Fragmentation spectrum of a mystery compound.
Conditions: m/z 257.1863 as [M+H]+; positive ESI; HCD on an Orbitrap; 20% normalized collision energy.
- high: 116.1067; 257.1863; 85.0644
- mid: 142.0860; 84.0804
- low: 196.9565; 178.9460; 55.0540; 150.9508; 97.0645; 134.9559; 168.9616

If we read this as [M+H]+, the neutral should be 257.1863 - 1.0073 = 256.1790 Da.
Only C13H24N2O3 satisfies the 5 ppm criterion, deviating by +1.3 ppm (RDBE 3).
Reading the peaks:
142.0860 C7H12NO2+, loss of C6H13NO
116.1067 C6H14NO+, loss of C7H11NO2
85.0644 C5H9O+, loss of C8H16N2O2
84.0804 C5H10N+, loss of C8H15NO3
Structural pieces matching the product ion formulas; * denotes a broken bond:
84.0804 *C1CC(N(*)C)C1
Final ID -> COC1CC(N(C)C(=O)NCC2CCCOC2)C1 | C13H24N2O3
